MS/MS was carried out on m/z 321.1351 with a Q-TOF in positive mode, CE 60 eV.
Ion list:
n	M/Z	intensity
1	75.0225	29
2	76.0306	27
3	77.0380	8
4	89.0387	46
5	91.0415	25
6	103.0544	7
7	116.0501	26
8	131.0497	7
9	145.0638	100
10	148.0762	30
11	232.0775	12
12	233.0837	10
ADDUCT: [M+H]+
FORMULA: C18H16N4O2
SMILES: O=C(c1cccc(-n2ccnn2)c1)N1CCCc2cccc(O)c21
NAME: 1-[3-(1H-1,2,3-triazol-1-yl)benzoyl]-1,2,3,4-tetrahydroquinolin-8-ol
